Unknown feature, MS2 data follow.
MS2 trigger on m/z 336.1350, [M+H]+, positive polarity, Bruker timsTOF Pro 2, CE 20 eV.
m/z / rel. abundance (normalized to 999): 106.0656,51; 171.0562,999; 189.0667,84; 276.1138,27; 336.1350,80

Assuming [M+H]+, subtracting the adduct gives 336.1350 - 1.0073 = 335.1277 Da for the neutral.
Searched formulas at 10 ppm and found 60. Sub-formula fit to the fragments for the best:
C12H17N9OS +0.1 ppm, 100%
C16H18FN3O4 -1.2 ppm, 100%
C19H17N3O3 +2.2 ppm, 100%
C17H22NO4P -2.7 ppm, 100%
Fragment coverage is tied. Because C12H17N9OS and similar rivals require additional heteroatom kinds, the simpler C19H17N3O3 is chosen (+2.2 ppm; RDBE 13).
How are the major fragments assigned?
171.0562 C10H7N2O+, loss of C9H11NO2
106.0656 C7H8N+, loss of C12H10N2O3
Bond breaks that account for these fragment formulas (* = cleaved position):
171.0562 *C(=O)c1ccn(-c2ccccc2)n1
106.0656 *Cc1ccc(N*)cc1
Conclusion: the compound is O=C(O)CCc1ccc(NC(=O)c2ccn(-c3ccccc3)n2)cc1, formula C19H17N3O3.
